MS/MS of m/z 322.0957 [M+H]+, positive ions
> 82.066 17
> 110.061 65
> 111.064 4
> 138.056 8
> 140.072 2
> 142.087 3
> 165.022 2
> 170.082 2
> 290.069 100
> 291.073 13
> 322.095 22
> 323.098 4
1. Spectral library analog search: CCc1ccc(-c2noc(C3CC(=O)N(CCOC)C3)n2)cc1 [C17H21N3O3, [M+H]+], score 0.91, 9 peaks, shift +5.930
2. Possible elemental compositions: C15H16ClN3O3 (+1.3 ppm), C8H18F2N3O6P (-5.3 ppm), C9H21Cl2N3O5 (+8.1 ppm), C11H12ClN9O (+9.6 ppm); 66 CHNOPSFCl formulas within 10 ppm
3. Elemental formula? C15H16ClN3O3
4. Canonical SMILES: COCCN1CC(c2nc(-c3ccccc3Cl)no2)CC1=O
5. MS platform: Bruker timsTOF Pro 2
6. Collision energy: 20/40/60 eV combined
7. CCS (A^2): 171.1
